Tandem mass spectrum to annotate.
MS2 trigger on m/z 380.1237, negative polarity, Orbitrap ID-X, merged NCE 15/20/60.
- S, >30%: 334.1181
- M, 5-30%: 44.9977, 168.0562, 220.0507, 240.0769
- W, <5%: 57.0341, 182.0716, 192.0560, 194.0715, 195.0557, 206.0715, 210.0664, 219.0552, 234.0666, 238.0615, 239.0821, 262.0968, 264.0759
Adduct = [M+HCOO]-
Neutral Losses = CH2O2 (formic acid from the adduct) to 334.1181
Formula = C19H17N3O3
Smiles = o1c(CO)ccc1-c1ccc2ncnc(NCc3ccc(C)o3)c2c1
